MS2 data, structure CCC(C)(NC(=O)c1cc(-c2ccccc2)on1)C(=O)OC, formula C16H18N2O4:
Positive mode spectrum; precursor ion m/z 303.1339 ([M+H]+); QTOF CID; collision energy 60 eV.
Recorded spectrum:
105.034 100
116.050 54
77.039 53
172.040 32
89.039 30
114.047 7
127.042 5
98.061 4
144.046 3
128.049 3
CCS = 171.4
